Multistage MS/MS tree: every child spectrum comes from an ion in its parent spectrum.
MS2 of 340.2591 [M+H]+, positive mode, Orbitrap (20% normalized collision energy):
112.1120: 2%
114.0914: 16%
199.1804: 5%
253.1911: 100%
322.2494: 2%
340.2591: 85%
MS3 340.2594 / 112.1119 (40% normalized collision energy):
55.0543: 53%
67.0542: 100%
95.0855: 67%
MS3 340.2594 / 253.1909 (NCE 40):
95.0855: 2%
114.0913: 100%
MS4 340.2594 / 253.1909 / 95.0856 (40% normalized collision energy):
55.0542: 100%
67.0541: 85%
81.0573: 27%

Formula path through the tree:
C18H34N3O3+, minus C11H20N2O3 gives C7H14N+
C18H34N3O3+, minus C4H9NO gives C14H25N2O2+, minus C7H14N2O2 gives C7H11+
- Neutral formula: C18H33N3O3
- Structure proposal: O=C(CN1CCCC1CO)NCC1(N2CCOCC2)CCCCC1
